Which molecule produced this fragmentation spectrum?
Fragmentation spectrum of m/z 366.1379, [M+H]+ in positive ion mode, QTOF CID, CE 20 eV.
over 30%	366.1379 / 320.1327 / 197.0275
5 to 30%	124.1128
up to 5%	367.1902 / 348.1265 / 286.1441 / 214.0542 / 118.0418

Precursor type [M+H]+; M(neutral) = 366.1379 - 1.0073 = 365.1306 Da.
Of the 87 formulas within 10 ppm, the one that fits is C18H23NO5S (+2.5 ppm, RDBE 8).
Can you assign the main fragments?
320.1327 C17H22NO3S+, loss of formic acid (or H2O + CO) (CH2O2)
214.0542 C9H12NO3S+, loss of C9H12O2
197.0275 C9H9O3S+, loss of C9H15NO2
124.1128 C8H14N+, loss of C10H10O5S
118.0418 C8H6O+, loss of C10H18NO4S
Top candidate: 1-[4-(methanesulfonylmethyl)benzoyl]-octahydro-1H-indole-2-carboxylic acid, C18H23NO5S, SMILES CS(=O)(=O)Cc1ccc(C(=O)N2C(C(=O)O)CC3CCCCC32)cc1
